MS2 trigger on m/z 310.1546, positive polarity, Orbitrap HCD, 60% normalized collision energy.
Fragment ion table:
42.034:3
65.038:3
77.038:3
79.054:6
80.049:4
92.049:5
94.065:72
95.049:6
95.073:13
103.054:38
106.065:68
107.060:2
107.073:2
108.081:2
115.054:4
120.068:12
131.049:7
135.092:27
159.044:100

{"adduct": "[M+H]+", "precursor_ion": "C18H20N3O2+", "diagnostic_ions": "77.038 = phenyl", "formula": "C18H19N3O2", "smiles": "Cc1c(C(=O)NCc2cccc(N(C)C)n2)oc2ccccc12"}
